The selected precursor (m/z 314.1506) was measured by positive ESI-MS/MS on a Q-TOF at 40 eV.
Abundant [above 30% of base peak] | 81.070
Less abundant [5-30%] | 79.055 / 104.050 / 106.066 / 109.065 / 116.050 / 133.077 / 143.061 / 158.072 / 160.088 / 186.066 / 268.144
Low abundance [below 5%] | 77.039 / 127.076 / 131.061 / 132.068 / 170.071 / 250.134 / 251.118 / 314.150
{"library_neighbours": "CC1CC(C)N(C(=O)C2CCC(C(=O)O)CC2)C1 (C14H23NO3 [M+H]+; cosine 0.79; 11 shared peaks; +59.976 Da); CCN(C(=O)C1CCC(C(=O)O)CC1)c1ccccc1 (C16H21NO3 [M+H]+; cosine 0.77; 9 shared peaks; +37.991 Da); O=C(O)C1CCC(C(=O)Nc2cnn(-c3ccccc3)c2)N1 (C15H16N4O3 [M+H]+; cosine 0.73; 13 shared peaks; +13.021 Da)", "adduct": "[M+H]+", "neutral_mass": "313.1426", "candidate_formulas": "C17H19N3O3 (+2.2 ppm), C12H20ClN7O (+4.9 ppm), C12H25FNO5P (-6.8 ppm); 35 CHNOPSFCl formulas within 10 ppm", "formula": "C17H19N3O3", "precursor_ion": "C17H20N3O3+", "fragments": "160.088 C9H10N3+; 158.072 C9H8N3+; 143.061 C9H7N2+; 109.065 C7H9O+; 106.066 C7H8N+; 104.050 C7H6N+; 81.070 C6H9+; 79.055 C6H7+", "smiles": "O=C(O)C1CCCC(C(=O)Nc2cnn(-c3ccccc3)c2)C1"}
